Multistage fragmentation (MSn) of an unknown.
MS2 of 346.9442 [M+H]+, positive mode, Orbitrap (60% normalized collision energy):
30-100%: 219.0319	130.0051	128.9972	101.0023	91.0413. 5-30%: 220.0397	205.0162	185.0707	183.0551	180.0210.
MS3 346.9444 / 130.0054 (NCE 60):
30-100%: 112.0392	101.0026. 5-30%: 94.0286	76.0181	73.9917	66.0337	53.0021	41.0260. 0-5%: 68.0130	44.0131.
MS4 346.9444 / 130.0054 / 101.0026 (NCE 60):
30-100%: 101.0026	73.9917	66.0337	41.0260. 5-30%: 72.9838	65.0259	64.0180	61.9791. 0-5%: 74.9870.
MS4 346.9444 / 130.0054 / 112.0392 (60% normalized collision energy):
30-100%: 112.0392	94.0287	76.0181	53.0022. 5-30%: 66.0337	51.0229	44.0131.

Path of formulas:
C11H9ClIN2O+, minus C6H4IN gives C5H5ClNO+, minus CHO gives C4H4ClN+
1. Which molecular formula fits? C11H8ClIN2O
2. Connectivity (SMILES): Cc1nc(I)ccc1Oc1ccnc(Cl)c1
3. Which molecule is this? 3-((2-chloropyridin-4-yl)oxy)-6-iodo-2-methylpyridine
